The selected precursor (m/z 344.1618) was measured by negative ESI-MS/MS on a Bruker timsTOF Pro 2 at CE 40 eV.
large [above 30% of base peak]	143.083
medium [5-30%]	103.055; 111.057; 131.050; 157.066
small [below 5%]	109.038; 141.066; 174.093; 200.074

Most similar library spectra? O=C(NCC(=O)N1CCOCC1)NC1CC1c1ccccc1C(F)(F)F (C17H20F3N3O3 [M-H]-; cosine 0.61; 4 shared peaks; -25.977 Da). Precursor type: [M-H]-. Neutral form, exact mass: 345.1689. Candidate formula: C18H23N3O4. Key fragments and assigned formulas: 157.066 C11H9O-, 143.083 C6H11N2O2-, 131.050 C9H7O-. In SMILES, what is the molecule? COCCN1CN(C(=O)NC(C)c2oc3ccccc3c2C)CC1=O.
